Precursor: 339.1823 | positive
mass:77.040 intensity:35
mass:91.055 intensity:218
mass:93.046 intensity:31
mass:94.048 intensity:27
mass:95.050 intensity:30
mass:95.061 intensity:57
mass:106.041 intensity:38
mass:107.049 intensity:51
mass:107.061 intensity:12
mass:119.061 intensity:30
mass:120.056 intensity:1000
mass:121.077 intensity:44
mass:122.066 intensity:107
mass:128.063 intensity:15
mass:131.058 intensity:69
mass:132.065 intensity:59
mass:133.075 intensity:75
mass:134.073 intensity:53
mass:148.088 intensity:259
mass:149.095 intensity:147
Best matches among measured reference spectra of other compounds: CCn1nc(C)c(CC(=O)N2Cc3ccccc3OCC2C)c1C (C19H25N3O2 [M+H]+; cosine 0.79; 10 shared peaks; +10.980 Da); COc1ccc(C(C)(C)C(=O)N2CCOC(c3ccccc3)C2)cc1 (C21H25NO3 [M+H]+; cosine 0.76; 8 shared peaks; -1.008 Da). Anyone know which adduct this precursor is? [M+H]+. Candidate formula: C19H22N4O2. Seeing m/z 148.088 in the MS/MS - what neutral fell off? C11H13NO2. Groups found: amide, benzene ring, pyrrolidine, pyrimidine. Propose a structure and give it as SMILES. C=CCOc1ccccc1CNC(=O)c1ccnc(N2CCCC2)n1. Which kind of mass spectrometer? Bruker timsTOF Pro 2. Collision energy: 60 eV. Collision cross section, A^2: 185.7.
